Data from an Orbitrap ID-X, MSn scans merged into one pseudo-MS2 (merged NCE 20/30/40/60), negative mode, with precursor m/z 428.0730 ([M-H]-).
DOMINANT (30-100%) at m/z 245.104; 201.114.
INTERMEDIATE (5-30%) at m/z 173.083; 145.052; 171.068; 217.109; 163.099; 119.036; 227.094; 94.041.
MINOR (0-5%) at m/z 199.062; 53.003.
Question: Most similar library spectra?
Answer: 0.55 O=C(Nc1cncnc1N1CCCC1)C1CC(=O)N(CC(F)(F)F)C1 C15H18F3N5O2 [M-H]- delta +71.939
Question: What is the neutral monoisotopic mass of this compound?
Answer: 429.0800
Question: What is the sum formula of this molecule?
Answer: C19H20BrN5O2
Question: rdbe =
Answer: 12
Question: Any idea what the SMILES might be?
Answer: O=C(Nc1cncnc1N1CCCC1)C1CC(=O)N(c2cccc(Br)c2)C1
